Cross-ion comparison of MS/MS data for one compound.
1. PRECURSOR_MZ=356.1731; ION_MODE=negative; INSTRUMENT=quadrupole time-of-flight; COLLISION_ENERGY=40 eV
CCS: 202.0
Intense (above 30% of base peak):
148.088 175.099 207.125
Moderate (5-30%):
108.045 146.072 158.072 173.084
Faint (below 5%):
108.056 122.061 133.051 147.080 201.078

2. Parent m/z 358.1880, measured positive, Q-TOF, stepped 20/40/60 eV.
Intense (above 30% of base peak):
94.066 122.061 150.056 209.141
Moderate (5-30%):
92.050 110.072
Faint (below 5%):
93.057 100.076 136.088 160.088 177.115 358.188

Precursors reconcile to 357.1804 from 356.1731 as [M-H]-; 357.1807 from 358.1880 as [M+H]+.
Question: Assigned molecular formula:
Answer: C18H23N5O3
Question: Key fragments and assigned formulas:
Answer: from the [M-H]- precursor, 207.125 C10H15N4O-; 175.099 C9H11N4-; 158.072 C9H8N3-; 148.088 C8H10N3-; 108.045 C6H6NO-
Question: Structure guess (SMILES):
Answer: COC1CC(c2nc(C3CC3)n[nH]2)N(C(=O)Cn2ccc(C)cc2=O)C1
